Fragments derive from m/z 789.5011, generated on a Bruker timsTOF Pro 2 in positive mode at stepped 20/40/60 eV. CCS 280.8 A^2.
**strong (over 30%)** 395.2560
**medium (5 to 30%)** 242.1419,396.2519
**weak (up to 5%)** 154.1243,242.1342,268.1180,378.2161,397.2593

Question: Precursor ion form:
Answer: [2M+H]+
Question: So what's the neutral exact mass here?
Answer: 394.2481
Question: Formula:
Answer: C22H30N6O
Question: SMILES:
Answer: NC1CCCCCCC1C(=O)N1CCC(c2nccc(-c3cncnc3)n2)CC1
